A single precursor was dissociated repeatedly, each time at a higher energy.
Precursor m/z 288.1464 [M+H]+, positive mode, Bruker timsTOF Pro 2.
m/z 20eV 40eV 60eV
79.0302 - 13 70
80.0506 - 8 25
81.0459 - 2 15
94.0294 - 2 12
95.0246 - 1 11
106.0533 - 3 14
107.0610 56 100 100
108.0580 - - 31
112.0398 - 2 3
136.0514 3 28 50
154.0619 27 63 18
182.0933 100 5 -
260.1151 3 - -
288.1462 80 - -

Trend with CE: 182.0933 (C8H12N3O2+) dominant early, 107.0610 (C6H7N2+) dominant late.
1. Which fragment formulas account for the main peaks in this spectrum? 182.0933 C8H12N3O2+; 154.0619 C6H8N3O2+; 136.0514 C6H6N3O+; 108.0580 C5H6N3+; 107.0610 C6H7N2+; 106.0533 C6H6N2+; 81.0459 C4H5N2+; 79.0302 C4H3N2+
2. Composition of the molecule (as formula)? C14H17N5O2
3. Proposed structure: CCOC(=O)c1cnc(NC(C)c2cnccn2)nc1C
